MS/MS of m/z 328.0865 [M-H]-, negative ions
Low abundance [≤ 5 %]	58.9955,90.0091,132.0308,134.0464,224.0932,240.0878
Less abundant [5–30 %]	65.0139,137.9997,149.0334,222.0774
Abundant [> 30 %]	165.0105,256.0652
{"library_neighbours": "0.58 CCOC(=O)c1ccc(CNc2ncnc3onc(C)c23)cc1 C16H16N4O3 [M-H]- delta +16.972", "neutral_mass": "329.0946", "formula": "C15H15N5O2S", "fragments": "256.0652 C12H10N5S-, 222.0774 C12H8N5-, 58.9955 C2H3S-", "smiles": "CC(Sc1nc2c(N)ncnc2n1Cc1ccccc1)C(=O)O", "instrument": "Orbitrap ID-X", "collision_energy": "60% (normalized)"}
